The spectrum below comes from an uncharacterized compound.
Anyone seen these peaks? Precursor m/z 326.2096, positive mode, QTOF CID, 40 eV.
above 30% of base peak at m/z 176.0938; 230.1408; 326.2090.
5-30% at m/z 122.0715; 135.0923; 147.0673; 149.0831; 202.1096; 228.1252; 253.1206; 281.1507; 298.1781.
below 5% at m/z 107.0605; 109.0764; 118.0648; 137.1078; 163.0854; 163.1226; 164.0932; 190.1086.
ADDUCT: [M+H]+
NEUTRAL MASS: 325.2015
PRECURSOR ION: C17H24N7+
FRAGMENTS: 230.1408 C12H16N5+; 202.1096 C10H12N5+; 176.0938 C8H10N5+
FORMULA: C17H23N7
RDBE: 10
GROUPS: piperidine, pyrazole, pyrimidine
SMILES: CCn1cc(C2CCN(c3nc(C)nc4c3cnn4C)CC2)cn1
NAME: 1-{1,6-dimethyl-1H-pyrazolo[3,4-d]pyrimidin-4-yl}-4-(1-ethyl-1H-pyrazol-4-yl)piperidine
